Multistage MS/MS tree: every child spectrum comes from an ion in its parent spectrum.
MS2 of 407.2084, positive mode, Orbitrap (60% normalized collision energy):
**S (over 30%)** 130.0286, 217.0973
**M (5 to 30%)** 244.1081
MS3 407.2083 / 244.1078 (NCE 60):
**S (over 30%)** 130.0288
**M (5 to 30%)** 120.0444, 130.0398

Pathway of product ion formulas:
C23H27N4O3+, minus C10H13NO gives C13H14N3O2+
Adduct: [M+H]+
Formula: C23H26N4O3
Smiles: CCc1cccc(C)c1NC(=O)Cn1nc(N2CCOCC2)c2ccccc2c1=O
Name: N-(2-ETHYL-6-METHYLPHENYL)-2-[4-(MORPHOLIN-4-YL)-1-OXO-1,2-DIHYDROPHTHALAZIN-2-YL]ACETAMIDE
